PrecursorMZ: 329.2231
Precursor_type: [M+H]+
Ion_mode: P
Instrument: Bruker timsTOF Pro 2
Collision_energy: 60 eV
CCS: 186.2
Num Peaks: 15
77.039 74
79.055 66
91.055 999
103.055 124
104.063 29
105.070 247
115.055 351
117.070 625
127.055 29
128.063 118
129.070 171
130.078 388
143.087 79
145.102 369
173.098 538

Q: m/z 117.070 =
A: C9H9+
Q: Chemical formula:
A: C20H28N2O2
Q: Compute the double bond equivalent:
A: 8
Q: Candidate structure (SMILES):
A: CN(C)C(=O)C1CCN(C(=O)c2cccc(C3CCCC3)c2)CC1
Q: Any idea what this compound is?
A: 1-(3-cyclopentylbenzoyl)-N,N-dimethylpiperidine-4-carboxamide
